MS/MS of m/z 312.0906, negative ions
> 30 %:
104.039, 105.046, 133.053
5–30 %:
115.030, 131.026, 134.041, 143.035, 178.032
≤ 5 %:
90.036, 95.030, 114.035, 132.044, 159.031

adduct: [M-H]-
formula: C15H12FN5O2
fragments: 178.032 C9H5FNO2-; 143.035 C7H3N4-; 134.041 C8H5FN-; 132.044 C8H6NO-; 114.035 C8H4N-
rdbe: 12
smiles: O=C(CNC(=O)c1cccc(F)c1)Nc1ccc2[nH]nnc2c1
instrument: Bruker timsTOF Pro 2
collision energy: 40 eV
ccs: 167.1
